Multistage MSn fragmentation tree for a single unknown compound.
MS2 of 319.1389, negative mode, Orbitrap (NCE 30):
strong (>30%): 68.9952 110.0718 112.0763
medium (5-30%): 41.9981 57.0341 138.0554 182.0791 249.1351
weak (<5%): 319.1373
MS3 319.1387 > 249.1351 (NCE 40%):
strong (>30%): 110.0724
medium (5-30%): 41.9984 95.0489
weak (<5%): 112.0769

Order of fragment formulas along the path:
C13H18F3N4O2- -(CHF3)-> C12H17N4O2-
Adduct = [M-H]-
Formula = C13H19F3N4O2
Smiles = Cc1cc(NC(=O)N2CCCC(O)(C(F)(F)F)CC2)n(C)n1
